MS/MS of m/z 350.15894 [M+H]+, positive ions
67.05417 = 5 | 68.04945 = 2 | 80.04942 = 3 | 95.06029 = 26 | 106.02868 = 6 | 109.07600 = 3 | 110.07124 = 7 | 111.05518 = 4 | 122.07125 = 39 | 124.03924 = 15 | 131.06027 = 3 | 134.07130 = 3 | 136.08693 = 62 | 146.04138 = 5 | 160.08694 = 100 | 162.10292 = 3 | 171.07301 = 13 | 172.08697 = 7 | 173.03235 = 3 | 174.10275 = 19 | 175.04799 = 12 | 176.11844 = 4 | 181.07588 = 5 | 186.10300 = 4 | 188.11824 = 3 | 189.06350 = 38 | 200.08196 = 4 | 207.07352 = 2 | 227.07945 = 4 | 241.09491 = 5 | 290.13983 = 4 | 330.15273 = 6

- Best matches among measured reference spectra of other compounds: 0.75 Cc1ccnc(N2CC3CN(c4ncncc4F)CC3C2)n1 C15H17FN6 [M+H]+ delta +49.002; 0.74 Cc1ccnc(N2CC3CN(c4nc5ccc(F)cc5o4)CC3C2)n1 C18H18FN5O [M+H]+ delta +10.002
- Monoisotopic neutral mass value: 349.1514
- Possible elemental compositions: C12H24N5O5P (+0.5 ppm), C17H18F3N5 (+0.7 ppm), C13H27Cl2F2N3O (+5.0 ppm), C19H27NOS2 (-5.0 ppm); 26 CHNOPSFCl formulas within 5 ppm
- What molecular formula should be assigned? C17H18F3N5
- Which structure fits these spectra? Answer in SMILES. Cc1ccnc(N2CC3CN(c4ccc(C(F)(F)F)nc4)CC3C2)n1
- Which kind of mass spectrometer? Orbitrap ID-X
- CE: NCE 60%
